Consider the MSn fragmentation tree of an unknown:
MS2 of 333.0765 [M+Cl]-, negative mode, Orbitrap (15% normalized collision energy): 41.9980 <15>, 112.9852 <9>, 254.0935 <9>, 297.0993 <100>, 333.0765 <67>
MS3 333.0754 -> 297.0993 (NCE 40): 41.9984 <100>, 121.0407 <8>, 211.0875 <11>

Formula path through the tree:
C15H14ClN4O3- -(ClH)-> C15H13N4O3-
Question: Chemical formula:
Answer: C15H14N4O3
Question: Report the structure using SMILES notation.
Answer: NC(=O)c1cccc(C(=O)NC(C(N)=O)c2ccccc2)n1
Question: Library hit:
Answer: N2-[carbamoyl(phenyl)methyl]pyridine-2,6-dicarboxamide
